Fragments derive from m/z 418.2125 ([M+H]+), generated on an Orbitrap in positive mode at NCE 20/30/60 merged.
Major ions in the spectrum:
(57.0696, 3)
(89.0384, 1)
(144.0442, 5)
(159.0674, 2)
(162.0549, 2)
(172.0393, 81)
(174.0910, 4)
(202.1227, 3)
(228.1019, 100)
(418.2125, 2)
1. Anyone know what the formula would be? C25H27N3O3
2. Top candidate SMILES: COc1ccc2[nH]cc(CCNC(=O)c3cn(CC(C)C)c(=O)c4ccccc34)c2c1
